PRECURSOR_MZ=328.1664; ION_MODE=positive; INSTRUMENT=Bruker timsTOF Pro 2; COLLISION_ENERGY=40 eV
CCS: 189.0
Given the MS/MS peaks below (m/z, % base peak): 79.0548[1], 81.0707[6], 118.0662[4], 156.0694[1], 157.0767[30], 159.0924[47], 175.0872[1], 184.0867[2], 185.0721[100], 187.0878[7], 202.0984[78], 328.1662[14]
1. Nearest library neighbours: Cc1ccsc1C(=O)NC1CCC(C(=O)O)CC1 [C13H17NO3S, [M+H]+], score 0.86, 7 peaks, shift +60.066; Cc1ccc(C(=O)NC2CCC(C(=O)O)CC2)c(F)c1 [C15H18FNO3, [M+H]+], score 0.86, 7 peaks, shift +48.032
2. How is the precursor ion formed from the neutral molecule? [M+H]+
3. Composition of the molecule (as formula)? C18H21N3O3
4. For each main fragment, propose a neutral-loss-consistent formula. 202.0984 C11H12N3O+; 187.0878 C11H11N2O+; 185.0721 C11H9N2O+; 159.0924 C10H11N2+; 157.0767 C10H9N2+
5. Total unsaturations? 10
6. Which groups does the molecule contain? carboxylic acid; amide; benzene ring
7. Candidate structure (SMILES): Cc1nc2ccc(C(=O)NC3CCC(C(=O)O)CC3)cc2nc1C
8. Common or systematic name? 4-(2,3-dimethylquinoxaline-6-amido)cyclohexane-1-carboxylic acid
